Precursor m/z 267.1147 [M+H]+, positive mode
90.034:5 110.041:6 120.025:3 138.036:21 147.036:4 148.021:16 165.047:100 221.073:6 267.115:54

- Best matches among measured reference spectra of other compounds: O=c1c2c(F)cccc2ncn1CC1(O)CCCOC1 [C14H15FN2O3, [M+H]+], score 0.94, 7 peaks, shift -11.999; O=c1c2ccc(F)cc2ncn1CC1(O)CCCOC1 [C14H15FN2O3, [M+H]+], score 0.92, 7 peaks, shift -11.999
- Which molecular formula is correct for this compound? C13H15FN2O3
- What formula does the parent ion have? C13H16FN2O3+
- Note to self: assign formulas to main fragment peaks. 221.073 C11H10FN2O2+; 165.047 C8H6FN2O+; 148.021 C8H3FNO+
- Observed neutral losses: C2H6O (ethanol) to 221.073
- Best-matching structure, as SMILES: CCOCC(O)Cn1cnc2cccc(F)c2c1=O
- Instrument: Bruker timsTOF Pro 2
- CE: 20/40/60 eV combined
- CCS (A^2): 155.0
